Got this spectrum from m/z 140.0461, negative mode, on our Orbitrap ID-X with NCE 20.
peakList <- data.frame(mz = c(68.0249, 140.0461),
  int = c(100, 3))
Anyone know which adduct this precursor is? [M-H]-. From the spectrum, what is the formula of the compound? C5H7N3O2. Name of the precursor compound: 3-(1H-1,2,3-triazol-1-yl)propanoic acid. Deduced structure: O=C(O)CCn1ccnn1.
